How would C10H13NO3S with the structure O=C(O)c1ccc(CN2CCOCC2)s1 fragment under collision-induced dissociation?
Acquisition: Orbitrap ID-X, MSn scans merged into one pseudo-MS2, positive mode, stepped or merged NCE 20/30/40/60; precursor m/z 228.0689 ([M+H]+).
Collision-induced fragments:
44.9794:27 53.0386:30[C4H5+] 68.9793:7 85.0106:18[C4H5S+] 94.9950:2[C5H3S+] 97.0107:28[C5H5S+] 113.0056:35[C5H5OS+] 141.0003:100[C6H5O2S+] 228.0689:5[C10H14NO3S+]
